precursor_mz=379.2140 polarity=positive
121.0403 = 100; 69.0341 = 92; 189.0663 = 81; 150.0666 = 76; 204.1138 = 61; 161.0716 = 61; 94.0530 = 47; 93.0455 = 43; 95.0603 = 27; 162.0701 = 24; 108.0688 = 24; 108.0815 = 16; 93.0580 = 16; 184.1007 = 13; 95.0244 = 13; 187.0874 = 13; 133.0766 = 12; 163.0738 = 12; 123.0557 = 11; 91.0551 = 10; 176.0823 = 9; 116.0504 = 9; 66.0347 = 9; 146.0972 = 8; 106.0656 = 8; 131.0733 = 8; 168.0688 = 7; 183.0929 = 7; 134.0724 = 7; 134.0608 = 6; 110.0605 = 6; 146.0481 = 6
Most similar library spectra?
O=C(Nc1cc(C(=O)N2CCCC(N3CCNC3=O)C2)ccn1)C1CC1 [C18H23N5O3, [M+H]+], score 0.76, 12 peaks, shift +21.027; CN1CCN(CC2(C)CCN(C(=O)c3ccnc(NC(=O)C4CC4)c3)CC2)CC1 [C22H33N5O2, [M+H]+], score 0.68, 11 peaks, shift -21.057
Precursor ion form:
[M+H]+
Formulas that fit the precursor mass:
C10H29F2N8O3P (-0.3 ppm), C22H26N4O2 (+3.0 ppm), C12H24F2N10O2 (+4.1 ppm); 48 CHNOPSFCl formulas within 10 ppm
Give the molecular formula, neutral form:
C22H26N4O2
What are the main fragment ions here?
189.0663 C10H9N2O2+; 121.0403 C6H5N2O+; 69.0341 C4H5O+
Degrees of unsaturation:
12
Molecular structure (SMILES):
Cc1cccc(NC2CCN(C(=O)c3ccnc(NC(=O)C4CC4)c3)CC2)c1
MS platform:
Bruker timsTOF Pro 2
Which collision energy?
60 eV
Collision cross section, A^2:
190.8
